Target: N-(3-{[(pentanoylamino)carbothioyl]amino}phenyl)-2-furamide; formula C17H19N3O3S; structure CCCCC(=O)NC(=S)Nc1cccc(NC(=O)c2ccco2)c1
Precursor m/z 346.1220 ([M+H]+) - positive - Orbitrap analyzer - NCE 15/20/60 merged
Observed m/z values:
346.122 [0.08] | 262.065 [1.00] | 245.038 [0.63] | 203.082 [0.12] | 177.012 [0.17] | 152.016 [0.05] | 149.017 [0.09] | 110.060 [0.04] | 102.091 [0.24] | 95.013 [0.66] | 69.033 [0.05] | 57.070 [0.11]
